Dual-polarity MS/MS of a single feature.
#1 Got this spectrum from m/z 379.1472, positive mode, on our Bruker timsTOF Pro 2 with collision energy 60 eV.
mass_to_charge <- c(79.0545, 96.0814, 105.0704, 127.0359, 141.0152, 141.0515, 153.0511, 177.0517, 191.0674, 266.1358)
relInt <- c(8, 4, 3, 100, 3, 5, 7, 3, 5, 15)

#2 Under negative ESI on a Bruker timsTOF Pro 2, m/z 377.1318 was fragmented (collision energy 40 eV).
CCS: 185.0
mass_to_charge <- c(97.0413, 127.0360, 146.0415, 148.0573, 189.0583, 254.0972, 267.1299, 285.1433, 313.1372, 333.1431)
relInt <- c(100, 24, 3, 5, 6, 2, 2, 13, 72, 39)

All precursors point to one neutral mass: 378.1399 from 379.1472 as [M+H]+; 378.1391 from 377.1318 as [M-H]-.
Question: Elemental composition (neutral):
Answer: C19H20F2N2O4
Question: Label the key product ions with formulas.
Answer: from the [M-H]- precursor, 333.1431 C18H19F2N2O2-; 127.0360 C7H5F2-; 97.0413 C4H5N2O-
Question: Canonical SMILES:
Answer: O=C(O)c1coc(CN2C3CCC2CC(O)(Cc2ccc(F)cc2F)C3)n1
